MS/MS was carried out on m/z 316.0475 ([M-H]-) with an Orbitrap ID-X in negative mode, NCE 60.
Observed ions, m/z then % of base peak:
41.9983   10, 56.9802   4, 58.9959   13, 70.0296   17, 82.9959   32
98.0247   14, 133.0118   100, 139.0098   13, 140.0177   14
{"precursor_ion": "C16H14NO2S2-", "fragments": "140.0177 C6H6NOS-; 139.0098 C6H5NOS-; 133.0118 C8H5S-; 98.0247 C4H4NO2-; 82.9959 C4H3S-; 70.0296 C3H4NO-; 41.9983 CNO-", "formula": "C16H15NO2S2", "groups": "amide, alcohol, benzene ring, thiophene", "smiles": "CC(O)(CNC(=O)c1ccsc1)c1cc2ccccc2s1", "name": "N-[2-(1-benzothiophen-2-yl)-2-hydroxypropyl]thiophene-3-carboxamide"}
